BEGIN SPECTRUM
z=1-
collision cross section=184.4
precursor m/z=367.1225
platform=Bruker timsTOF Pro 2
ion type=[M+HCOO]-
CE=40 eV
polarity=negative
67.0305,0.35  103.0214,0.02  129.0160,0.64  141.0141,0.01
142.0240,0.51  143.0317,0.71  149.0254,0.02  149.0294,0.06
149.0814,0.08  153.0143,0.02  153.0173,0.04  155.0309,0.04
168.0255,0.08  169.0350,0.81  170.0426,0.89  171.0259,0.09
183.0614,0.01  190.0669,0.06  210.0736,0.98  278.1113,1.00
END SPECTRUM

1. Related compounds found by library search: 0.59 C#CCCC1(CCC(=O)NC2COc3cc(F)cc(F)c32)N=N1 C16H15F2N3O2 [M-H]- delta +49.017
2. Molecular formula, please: C15H16F2N4O2
3. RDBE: 9
4. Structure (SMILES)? C1Oc2cc(F)cc(F)c2C1NC(=O)NCCCn1ccnc1
5. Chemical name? 3-(4,6-difluoro-2,3-dihydro-1-benzofuran-3-yl)-1-[3-(1H-imidazol-1-yl)propyl]urea
